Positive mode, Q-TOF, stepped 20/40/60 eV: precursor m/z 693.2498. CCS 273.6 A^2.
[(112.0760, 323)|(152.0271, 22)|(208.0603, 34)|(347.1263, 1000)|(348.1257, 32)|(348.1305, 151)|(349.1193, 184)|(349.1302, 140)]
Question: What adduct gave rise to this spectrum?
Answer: [2M+H]+
Question: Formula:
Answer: C17H19ClN4O2
Question: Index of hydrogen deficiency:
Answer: 10
Question: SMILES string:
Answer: Cc1c(NC(=O)C2CCCC(=O)N2C)cnn1-c1ccc(Cl)cc1
